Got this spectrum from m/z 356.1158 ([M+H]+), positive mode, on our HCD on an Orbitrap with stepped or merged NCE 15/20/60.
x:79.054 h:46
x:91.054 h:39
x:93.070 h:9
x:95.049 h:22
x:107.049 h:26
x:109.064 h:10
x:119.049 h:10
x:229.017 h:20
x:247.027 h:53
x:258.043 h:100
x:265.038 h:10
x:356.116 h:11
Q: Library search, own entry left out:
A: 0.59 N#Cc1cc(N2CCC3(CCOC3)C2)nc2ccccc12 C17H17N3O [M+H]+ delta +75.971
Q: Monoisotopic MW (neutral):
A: 355.1090
Q: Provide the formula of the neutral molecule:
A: C16H21NO6S
Q: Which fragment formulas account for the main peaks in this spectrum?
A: 258.043 C10H12NO5S+; 107.049 C7H7O+; 95.049 C6H7O+; 91.054 C7H7+; 79.054 C6H7+
Q: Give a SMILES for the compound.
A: COc1ccc(CC(=O)O)cc1S(=O)(=O)N1CCC2(CCO2)CC1
